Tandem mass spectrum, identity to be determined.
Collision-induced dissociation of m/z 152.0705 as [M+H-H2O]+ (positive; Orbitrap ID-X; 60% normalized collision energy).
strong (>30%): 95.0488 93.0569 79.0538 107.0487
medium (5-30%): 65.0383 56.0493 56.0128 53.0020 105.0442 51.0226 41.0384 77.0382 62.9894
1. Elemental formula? C8H11NO3
2. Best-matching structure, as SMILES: C(=O)(O)C1(C(=O)NC2CC2)CC1
3. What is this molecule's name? 1-(cyclopropylcarbamoyl)cyclopropane-1-carboxylic acid
